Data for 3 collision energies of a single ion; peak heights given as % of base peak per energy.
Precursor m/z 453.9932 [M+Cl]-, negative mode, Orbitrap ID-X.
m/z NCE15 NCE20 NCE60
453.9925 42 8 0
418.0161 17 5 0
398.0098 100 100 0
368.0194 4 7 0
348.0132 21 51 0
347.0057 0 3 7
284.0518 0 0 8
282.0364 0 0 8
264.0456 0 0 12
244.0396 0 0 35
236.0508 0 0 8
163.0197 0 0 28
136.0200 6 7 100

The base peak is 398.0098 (C17H8F4NO4S-) when the collision energy is low and 136.0200 (C7H3FNO-) when it is high.
FRAGMENTS	418.0161 C17H9F5NO4S-, 398.0098 C17H8F4NO4S-, 163.0197 C9H4FO2-, 136.0200 C7H3FNO-
FORMULA	C17H10F5NO4S
SMILES	N#Cc1cc(F)cc(Oc2ccc(S(=O)(=O)C(F)F)c3c2CC(F)(F)C3O)c1
NAME	(Rac)-PT2399
